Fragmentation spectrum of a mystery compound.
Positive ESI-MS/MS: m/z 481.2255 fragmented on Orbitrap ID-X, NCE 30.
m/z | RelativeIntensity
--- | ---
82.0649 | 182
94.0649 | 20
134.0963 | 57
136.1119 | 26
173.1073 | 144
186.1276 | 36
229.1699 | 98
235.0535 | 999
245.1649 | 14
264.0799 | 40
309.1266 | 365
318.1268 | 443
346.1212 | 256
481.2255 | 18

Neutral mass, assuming [M+H]+: 481.2255 - 1.0073 = 480.2182 Da.
Taking C26H32N4O3S from the 112 candidates at 5 ppm (-2.7 ppm error, RDBE 13).
Interpreting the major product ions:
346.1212 C17H20N3O3S+, loss of C9H13N
318.1268 C16H20N3O2S+, loss of C10H13NO
309.1266 C15H21N2O3S+, loss of C11H12N2
235.0535 C11H11N2O2S+, loss of C15H22N2O
229.1699 C15H21N2+, loss of C11H12N2O3S
173.1073 C11H13N2+, loss of C15H20N2O3S
82.0649 C5H8N+, loss of C21H25N3O3S
Annotation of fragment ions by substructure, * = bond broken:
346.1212 *C(=O)C1CCN(S(=O)(=O)c2c(C)nn(-c3ccccc3)c2C)CC1
318.1268 *C1CCN(S(=O)(=O)c2c(C)nn(-c3ccccc3)c2C)CC1
309.1266 *S(=O)(=O)N1CCC(C(=O)Nc2c(C)cc(C)cc2C)CC1
235.0535 *S(=O)(=O)c1c(C)nn(-c2ccccc2)c1C
The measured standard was 1-[(3,5-DIMETHYL-1-PHENYL-1H-PYRAZOL-4-YL)SULFONYL]-N-(2,4,6-TRIMETHYLPHENYL)PIPERIDINE-4-CARBOXAMIDE (C26H32N4O3S), SMILES Cc1cc(C)c(NC(=O)C2CCN(S(=O)(=O)c3c(C)nn(-c4ccccc4)c3C)CC2)c(C)c1.
